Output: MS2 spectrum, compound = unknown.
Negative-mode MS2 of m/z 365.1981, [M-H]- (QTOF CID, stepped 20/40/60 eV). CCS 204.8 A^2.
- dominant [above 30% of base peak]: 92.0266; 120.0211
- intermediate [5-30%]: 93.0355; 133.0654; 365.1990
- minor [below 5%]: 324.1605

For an [M-H]- ion, the uncharged species has mass 365.1981 + 1.0073 = 366.2054 Da.
Of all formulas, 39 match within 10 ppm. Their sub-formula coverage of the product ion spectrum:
C21H26N4O2 -0.5 ppm, 100%
C16H27ClN8 +1.8 ppm, 100%
C20H30O6 +3.1 ppm, 100%
Although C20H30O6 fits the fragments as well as C21H26N4O2 does, the formula is C21H26N4O2 (-0.5 ppm, RDBE 11).
So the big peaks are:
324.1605 C18H20N4O2-, loss of C3H5
133.0654 C9H9O-, loss of C12H16N4O
93.0355 C6H5O-, loss of C15H20N4O
Substructure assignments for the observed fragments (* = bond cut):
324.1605 *Oc1ccc(C(=O)NCc2ccnc(N3CCN(C)CC3)c2)cc1
133.0654 *c1ccc(OCC=C)cc1
93.0355 *Oc1ccc(*)cc1
Assigned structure C1CN(C)CCN1c1cc(CNC(=O)c2ccc(OCC=C)cc2)ccn1; molecular formula C21H26N4O2.
